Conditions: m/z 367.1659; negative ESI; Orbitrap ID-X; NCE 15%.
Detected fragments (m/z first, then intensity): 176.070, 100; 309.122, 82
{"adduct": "[M-H]-", "candidate_formulas": "C21H24N2O4 (-1.2 ppm), C14H26F6N2S (+3.0 ppm), C16H27F3N2O2S (-3.7 ppm), C20H27F2O2P (+4.1 ppm), C14H21F5N6 (-4.4 ppm); 33 CHNOPSFCl formulas within 5 ppm", "formula": "C21H24N2O4", "smiles": "CC1(C)OC(C(=O)NCc2ccccc2)C(C(=O)NCc2ccccc2)O1"}
